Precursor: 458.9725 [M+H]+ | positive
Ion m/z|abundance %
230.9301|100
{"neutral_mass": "457.9651", "formula": "C20H11IO5", "fragments": "230.9301 C7H4IO+", "rdbe": "15", "smiles": "O=C(Oc1c(-c2ccco2)oc2ccccc2c1=O)c1ccccc1I", "instrument": "Orbitrap ID-X", "collision_energy": "20% (normalized)"}
